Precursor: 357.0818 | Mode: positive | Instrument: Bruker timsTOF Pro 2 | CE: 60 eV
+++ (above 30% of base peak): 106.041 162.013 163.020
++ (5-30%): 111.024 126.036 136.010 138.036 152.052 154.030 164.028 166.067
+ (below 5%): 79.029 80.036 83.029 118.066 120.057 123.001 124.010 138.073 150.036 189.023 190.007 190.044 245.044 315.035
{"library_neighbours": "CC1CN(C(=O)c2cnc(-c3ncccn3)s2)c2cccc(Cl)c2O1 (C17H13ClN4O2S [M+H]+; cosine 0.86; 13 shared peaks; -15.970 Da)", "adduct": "[M+H]+", "candidate_formulas": "C17H13FN4O2S (+0.6 ppm), C11H18ClF5N2OS (-0.9 ppm), C17H16N4OS2 (-5.7 ppm), C18H22Cl2OS (-6.5 ppm); 138 CHNOPSFCl formulas within 10 ppm", "formula": "C17H13FN4O2S", "precursor_ion": "C17H14FN4O2S+", "fragments": "163.020 C9H4FO2+, 154.030 C7H5FNO2+, 138.036 C7H5FNO+", "groups": "amide, benzene ring, thiazole, pyrimidine, aryl fluoride", "smiles": "CC1CN(C(=O)c2cnc(-c3ncccn3)s2)c2cccc(F)c2O1"}
